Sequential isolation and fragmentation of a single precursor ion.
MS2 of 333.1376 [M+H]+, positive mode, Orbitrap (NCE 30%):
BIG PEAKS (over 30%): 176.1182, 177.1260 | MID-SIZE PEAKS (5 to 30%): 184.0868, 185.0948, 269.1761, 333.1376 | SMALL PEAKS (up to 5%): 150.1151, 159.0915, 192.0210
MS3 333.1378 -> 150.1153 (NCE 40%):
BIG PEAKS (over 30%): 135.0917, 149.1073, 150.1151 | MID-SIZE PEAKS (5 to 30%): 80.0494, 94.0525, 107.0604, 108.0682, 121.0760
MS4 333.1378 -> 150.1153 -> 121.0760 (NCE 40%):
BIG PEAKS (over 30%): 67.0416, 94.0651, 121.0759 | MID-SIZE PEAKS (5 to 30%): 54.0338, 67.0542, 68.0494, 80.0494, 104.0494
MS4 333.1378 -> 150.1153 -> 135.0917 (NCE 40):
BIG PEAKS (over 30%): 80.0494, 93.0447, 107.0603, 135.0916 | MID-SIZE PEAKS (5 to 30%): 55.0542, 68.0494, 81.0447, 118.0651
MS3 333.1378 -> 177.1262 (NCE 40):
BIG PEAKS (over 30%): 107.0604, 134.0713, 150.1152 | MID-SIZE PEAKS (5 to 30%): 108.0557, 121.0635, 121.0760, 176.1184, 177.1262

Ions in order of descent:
C16H21N4O2S+ -(C7H7N2O2S)-> C9H14N2+ -(C2H5)-> C7H9N2+
C16H21N4O2S+ -(C7H7N2O2S)-> C9H14N2+ -(CH3)-> C8H11N2+
C16H21N4O2S+ -(C6H6NO2S)-> C10H15N3+
FORMULA: C16H20N4O2S
SMILES: Cc1ccc(S(=O)(=O)Nc2ccc(N3CCCCC3)nc2)cn1
